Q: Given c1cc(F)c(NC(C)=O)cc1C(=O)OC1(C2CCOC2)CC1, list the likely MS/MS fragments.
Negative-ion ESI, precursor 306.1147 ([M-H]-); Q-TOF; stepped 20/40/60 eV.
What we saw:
strong (>30%): 131.0366 286.1082
medium (5-30%): 132.0443 176.0343 178.0303 306.1145
weak (<5%): 175.0271
Collision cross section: 176.5
